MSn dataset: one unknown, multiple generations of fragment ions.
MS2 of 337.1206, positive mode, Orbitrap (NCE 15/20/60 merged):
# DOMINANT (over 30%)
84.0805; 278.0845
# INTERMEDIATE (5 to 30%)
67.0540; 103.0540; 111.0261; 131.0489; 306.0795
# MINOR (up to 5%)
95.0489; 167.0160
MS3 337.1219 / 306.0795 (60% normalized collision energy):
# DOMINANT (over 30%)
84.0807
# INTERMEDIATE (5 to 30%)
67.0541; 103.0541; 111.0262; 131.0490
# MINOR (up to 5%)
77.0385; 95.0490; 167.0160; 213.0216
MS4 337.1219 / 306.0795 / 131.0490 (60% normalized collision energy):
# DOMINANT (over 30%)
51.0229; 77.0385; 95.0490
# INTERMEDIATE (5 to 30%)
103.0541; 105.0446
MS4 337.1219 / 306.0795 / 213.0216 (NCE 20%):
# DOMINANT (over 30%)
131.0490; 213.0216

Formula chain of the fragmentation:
C16H21N2O4S+, minus CH5N gives C15H16NO4S+, minus C6H9NO3S gives C9H7O+
C16H21N2O4S+, minus CH5N gives C15H16NO4S+, minus C6H7N gives C9H9O4S+
{"adduct": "[M+H]+", "formula": "C16H20N2O4S", "smiles": "N(C)C(=O)C1(NC(=O)C2Cc3ccccc3S2(=O)=O)CCCC1"}
